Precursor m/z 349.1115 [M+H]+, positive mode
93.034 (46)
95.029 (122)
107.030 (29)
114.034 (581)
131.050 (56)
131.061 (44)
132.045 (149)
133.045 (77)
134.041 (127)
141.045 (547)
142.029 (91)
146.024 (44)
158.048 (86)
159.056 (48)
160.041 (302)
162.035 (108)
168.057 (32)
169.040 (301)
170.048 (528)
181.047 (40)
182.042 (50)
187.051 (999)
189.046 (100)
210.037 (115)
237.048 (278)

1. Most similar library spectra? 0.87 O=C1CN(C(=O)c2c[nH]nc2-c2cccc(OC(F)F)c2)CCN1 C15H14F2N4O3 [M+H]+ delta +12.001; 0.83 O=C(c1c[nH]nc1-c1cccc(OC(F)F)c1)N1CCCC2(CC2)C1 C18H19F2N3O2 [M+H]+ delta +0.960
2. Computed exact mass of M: 348.1034
3. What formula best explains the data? C16H14F2N4O3
4. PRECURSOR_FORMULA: C16H15F2N4O3+
5. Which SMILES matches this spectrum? Cc1cc(CNC(=O)c2c[nH]nc2-c2cccc(OC(F)F)c2)no1
6. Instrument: Bruker timsTOF Pro 2
7. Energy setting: 60 eV
8. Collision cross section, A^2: 174.6
